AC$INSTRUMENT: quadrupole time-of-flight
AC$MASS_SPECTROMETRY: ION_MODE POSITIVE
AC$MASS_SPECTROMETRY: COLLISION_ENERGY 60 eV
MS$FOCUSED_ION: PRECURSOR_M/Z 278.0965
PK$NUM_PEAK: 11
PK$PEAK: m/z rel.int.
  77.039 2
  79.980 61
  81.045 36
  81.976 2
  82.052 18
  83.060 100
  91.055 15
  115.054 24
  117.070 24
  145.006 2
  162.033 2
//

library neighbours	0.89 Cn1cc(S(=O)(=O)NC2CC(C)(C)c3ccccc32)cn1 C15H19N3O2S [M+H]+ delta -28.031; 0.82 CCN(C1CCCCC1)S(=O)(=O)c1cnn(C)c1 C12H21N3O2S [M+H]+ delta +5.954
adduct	[M+H]+
formula	C13H15N3O2S
fragments	117.070 C9H9+; 115.054 C9H7+; 83.060 C4H7N2+; 81.045 C4H5N2+; 79.980 H2NO2S+
diagnostic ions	91.055 = benzyl/tropylium, 77.039 = phenyl
smiles	c1cccc2c1C(NS(=O)(=O)c1cnn(C)c1)CC2
